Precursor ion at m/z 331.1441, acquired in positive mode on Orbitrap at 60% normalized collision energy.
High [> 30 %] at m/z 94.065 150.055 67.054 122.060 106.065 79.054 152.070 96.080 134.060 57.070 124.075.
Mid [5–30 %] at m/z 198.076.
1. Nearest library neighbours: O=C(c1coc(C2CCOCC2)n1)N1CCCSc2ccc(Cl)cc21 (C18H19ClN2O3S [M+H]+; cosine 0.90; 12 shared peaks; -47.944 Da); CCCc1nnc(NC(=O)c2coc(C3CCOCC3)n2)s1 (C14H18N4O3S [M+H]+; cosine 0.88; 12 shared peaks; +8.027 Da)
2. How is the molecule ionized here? [M+H]+
3. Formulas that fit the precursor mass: C21H18N2O2 (0.0 ppm), C12H20FN6O2P (-0.3 ppm), C8H17F3N8O3 (-2.3 ppm), C12H24ClFN2O5 (+3.2 ppm), C18H19FN2O3 (-3.5 ppm); 29 CHNOPSFCl formulas within 5 ppm
4. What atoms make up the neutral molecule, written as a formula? C18H19FN2O3
5. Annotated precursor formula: C18H20FN2O3+
6. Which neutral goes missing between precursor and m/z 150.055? C10H12FNO
7. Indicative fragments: 57.070 = butyl cation
8. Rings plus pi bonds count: 10
9. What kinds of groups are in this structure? amide, benzene ring, aryl fluoride
10. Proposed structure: O=C(c1coc(C2CCOCC2)n1)N1CCCc2ccc(F)cc21
